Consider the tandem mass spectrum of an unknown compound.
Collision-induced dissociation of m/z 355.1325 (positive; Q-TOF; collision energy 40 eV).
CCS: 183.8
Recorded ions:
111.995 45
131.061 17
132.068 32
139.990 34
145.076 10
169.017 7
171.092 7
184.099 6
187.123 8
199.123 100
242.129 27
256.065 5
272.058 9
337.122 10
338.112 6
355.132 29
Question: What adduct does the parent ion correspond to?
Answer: [M+H]+
Question: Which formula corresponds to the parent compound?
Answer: C19H19ClN4O
Question: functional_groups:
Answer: amide; benzene ring; pyridine; piperidine; imidazole; aryl chloride
Question: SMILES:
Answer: O=C(c1ccc(Cl)cn1)N1CCC(Cc2nc3ccccc3[nH]2)CC1
Question: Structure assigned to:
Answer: 2-{[1-(5-chloropyridine-2-carbonyl)piperidin-4-yl]methyl}-1H-1,3-benzodiazole
